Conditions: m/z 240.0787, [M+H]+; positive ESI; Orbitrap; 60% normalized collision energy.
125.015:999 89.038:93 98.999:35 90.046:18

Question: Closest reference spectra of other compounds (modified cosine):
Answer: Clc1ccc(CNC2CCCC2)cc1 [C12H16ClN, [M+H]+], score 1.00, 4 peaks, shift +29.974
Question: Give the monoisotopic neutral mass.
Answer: 239.0713
Question: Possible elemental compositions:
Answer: C12H14ClNO2 (+0.5 ppm), C5H14ClN7S (-2.4 ppm), C8H15FNO4P (-3.6 ppm), C8H12F3N3S (+4.3 ppm); 9 CHNOPSFCl formulas within 5 ppm
Question: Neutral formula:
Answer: C12H14ClNO2
Question: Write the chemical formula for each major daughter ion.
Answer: 125.015 C7H6Cl+, 89.038 C7H5+
Question: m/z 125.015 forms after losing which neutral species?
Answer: C5H9NO2
Question: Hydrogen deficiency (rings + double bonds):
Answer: 6
Question: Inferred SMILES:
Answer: O=C(O)C1CCCN1Cc1ccc(Cl)cc1
